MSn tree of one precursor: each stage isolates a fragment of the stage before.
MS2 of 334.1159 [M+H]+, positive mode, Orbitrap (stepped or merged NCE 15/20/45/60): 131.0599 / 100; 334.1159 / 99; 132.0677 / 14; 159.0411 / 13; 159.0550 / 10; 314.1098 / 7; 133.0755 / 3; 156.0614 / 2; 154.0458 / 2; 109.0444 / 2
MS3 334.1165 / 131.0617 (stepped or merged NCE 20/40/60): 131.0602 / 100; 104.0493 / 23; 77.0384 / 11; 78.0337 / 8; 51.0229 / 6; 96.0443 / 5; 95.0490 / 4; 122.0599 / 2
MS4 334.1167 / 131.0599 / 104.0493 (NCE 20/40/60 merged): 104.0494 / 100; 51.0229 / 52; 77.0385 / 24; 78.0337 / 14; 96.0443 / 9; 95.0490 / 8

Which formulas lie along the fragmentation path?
C17H15F3N3O+, minus C9H8F3NO gives C8H7N2+, minus CHN gives C7H6N+
1. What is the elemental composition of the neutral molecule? C17H14F3N3O
2. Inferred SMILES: O=C(Cc1c[nH]c2ncccc12)NCc1ccc(C(F)(F)F)cc1
3. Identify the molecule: 2-{1H-PYRROLO[2,3-B]PYRIDIN-3-YL}-N-{[4-(TRIFLUOROMETHYL)PHENYL]METHYL}ACETAMIDE
